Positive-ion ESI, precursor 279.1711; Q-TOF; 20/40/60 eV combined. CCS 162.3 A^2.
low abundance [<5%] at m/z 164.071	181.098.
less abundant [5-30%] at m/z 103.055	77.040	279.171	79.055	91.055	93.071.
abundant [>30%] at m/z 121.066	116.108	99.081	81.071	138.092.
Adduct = [M+H]+
Formula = C15H22N2O3
Smiles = O=C(NCCc1ccccc1O)NC1CCCOCC1
